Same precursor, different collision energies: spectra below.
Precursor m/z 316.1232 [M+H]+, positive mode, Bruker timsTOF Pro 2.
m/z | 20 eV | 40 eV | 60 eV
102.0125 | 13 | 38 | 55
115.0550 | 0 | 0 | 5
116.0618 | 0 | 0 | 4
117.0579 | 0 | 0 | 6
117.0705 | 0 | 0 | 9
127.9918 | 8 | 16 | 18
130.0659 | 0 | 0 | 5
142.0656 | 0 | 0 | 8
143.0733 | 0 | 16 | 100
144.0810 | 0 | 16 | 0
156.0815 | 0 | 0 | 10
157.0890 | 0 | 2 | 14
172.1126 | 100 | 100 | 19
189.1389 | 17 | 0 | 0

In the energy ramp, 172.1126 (C12H14N+) starts as the base peak and 143.0733 (C10H9N+) ends as it.
- Propose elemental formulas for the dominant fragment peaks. 189.1389 C12H17N2+, 172.1126 C12H14N+, 157.0890 C11H11N+, 144.0810 C10H10N+, 143.0733 C10H9N+, 127.9918 C3H2N3OS+, 102.0125 C2H4N3S+
- Predicted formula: C15H17N5OS
- Structural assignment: CCc1cccc2c(CCNC(=O)Nc3nncs3)c[nH]c12
